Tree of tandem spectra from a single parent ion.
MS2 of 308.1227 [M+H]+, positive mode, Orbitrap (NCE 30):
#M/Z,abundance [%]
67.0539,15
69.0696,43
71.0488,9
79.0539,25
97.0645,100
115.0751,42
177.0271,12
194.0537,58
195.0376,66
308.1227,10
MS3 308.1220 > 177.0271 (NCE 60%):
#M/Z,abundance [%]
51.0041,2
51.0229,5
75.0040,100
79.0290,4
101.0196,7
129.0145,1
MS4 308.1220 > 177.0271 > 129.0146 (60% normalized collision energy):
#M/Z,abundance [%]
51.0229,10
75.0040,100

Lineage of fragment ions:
C12H17F3N3O3+ -(C6H13NO2)-> C6H4F3N2O+ -(FHN2)-> C6H3F2O+
1. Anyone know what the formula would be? C12H16F3N3O3
2. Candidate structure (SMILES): Cc1c(C(=O)NC2(CCO)CCOC2)n[nH]c1C(F)(F)F
